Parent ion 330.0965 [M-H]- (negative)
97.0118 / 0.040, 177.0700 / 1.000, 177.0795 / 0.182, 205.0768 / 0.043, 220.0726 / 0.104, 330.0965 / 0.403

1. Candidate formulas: C11H22ClNO8 (+1.2 ppm), C13H21N3O3S2 (+4.1 ppm), C10H17ClF3N5O2 (+4.5 ppm), C16H17F4NS (+6.0 ppm); 64 CHNOPSFCl formulas within 10 ppm
2. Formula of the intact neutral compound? C13H21N3O3S2
3. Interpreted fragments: 177.0700 C6H13N2O2S-; 97.0118 C5H5S-
4. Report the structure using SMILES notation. Cc1ccsc1CNC(=O)NC1CCCN(S(C)(=O)=O)C1
5. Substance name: 1-(1-methanesulfonylpiperidin-3-yl)-3-[(3-methylthiophen-2-yl)methyl]urea
6. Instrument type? Bruker timsTOF Pro 2
7. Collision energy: 20 eV
8. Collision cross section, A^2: 176.5
